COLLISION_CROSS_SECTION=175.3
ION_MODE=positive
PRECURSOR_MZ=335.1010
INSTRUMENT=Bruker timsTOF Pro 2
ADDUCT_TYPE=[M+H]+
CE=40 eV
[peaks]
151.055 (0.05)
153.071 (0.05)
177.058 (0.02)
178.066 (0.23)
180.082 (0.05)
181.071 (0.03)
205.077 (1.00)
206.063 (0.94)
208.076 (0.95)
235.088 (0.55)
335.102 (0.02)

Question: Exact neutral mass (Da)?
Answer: 334.0929
Question: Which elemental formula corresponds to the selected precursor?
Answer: C17H14F3N2O2+
Question: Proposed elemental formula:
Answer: C17H13F3N2O2
Question: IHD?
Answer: 11
Question: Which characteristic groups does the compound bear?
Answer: benzene ring, pyrimidine, trifluoromethyl
Question: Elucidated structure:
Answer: O=c1[nH]c(COCC(F)(F)F)nc2ccc(-c3ccccc3)cc12
